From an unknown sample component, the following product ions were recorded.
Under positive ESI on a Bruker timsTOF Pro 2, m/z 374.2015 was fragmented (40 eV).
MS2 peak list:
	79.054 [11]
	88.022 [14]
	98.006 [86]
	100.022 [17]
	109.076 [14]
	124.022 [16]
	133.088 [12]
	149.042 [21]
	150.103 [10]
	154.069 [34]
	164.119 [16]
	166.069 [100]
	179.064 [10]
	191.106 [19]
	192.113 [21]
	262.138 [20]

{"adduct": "[M+H]+", "fragments": "166.069 C9H12NS+, 154.069 C8H12NS+, 98.006 C4H4NS+", "formula": "C19H27N5OS", "groups": "lactam; secondary amine; pyrazole; thiazole", "smiles": "C1(c2cnn(CC)c2)NC(=O)CCC1NCc1cnc(C2CCCC2)s1"}
